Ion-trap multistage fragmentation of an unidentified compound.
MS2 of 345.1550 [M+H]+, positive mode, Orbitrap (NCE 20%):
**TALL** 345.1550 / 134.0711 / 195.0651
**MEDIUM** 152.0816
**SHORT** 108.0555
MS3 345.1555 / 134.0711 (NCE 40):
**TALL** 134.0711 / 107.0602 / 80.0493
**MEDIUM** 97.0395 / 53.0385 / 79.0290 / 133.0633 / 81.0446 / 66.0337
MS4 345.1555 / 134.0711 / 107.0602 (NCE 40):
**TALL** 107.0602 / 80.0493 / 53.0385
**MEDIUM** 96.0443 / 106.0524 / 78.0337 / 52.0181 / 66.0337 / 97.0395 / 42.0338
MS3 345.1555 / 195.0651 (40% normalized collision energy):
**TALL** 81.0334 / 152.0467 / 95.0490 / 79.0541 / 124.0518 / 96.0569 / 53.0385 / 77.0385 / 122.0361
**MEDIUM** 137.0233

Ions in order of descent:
C17H21N4O4+, minus C10H13NO4 gives C7H8N3+, minus CHN gives C6H7N2+
C17H21N4O4+, minus C7H10N4 gives C10H11O4+
{"formula": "C17H20N4O4", "name": "3,4,5-trimethoxy-N-[1-(pyrazin-2-yl)azetidin-3-yl]benzamide", "smiles": "COc1cc(C(=O)NC2CN(c3cnccn3)C2)cc(OC)c1OC"}
